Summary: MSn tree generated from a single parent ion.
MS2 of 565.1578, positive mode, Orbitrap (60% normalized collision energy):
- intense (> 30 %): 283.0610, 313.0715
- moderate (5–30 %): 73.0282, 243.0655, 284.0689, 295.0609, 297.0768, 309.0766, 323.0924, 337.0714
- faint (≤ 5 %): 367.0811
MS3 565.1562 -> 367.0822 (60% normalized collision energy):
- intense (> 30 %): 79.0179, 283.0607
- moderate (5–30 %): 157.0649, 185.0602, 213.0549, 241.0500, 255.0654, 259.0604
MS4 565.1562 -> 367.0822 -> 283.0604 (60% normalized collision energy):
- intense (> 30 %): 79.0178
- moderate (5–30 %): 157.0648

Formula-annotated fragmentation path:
C26H29O14+ -(C6H14O7)-> C20H15O7+ -(C4H4O2)-> C16H11O5+
What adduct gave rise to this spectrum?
[M+H]+
What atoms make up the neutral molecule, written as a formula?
C26H28O14
What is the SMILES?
O=c1c(-c2ccc(O)cc2)coc2c(C3OC(CO)C(O)C(OC4OCC(O)C(O)C4O)C3O)c(O)cc(O)c12
